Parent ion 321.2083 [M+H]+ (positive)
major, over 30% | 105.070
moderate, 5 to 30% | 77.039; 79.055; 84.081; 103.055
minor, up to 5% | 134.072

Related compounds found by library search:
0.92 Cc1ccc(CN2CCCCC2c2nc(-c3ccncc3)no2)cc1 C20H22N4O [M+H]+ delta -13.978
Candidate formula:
C20H24N4
Ion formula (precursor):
C20H25N4+
What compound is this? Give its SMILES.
Cc1ccc(C#N)c(NC2CCN(C(C)c3ccccc3)CC2)n1
Instrument:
Bruker timsTOF Pro 2
Energy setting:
40 eV
CCS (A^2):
179.6
